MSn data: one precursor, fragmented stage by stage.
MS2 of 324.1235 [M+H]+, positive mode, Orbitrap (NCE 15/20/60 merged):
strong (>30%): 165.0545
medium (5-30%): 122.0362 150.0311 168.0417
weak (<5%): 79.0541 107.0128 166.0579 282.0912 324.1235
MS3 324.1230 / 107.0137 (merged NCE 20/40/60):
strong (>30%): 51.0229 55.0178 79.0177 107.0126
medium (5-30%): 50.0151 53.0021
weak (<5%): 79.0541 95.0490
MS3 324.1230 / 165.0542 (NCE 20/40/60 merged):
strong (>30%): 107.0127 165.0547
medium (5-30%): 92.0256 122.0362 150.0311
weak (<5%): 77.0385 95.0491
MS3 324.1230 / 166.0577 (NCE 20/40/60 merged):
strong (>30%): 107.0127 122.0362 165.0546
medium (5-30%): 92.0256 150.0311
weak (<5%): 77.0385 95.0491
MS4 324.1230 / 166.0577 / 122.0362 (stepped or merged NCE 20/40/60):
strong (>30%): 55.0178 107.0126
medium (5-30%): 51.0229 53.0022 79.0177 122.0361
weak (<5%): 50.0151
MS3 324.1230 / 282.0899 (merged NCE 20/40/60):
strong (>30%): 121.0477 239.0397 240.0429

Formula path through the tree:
C19H18NO4+, minus C10H9NO gives C9H9O3+
C19H18NO4+, minus C2H4N gives C17H14O4+
Question: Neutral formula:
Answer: C19H17NO4
Question: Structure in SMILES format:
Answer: COc1cccc(OC)c1C(=O)Oc1cccc2ccc(C)nc12
Question: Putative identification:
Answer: GNF-Pf-1456
